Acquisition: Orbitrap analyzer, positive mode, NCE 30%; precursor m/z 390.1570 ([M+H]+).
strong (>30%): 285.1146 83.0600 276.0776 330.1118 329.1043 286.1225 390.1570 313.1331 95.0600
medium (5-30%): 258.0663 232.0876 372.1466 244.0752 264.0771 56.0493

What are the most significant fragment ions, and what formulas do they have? 372.1466 C18H19FN5O3+, 329.1043 C16H14FN4O3+, 285.1146 C15H14FN4O+, 276.0776 C13H11FN3O3+, 232.0876 C12H11FN3O+, 95.0600 C5H7N2+, 83.0600 C4H7N2+, 56.0493 C3H6N+
Interpret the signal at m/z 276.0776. C13H11FN3O3+
Predicted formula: C18H20FN5O4
Contained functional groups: carboxylic acid; primary amine; pyridine; aryl fluoride
Structure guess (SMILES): CON=C1CN(c2nc3c(cc2F)c(=O)c(C(=O)O)cn3C2CC2)CC1CN
Q: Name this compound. Gemifloxacin
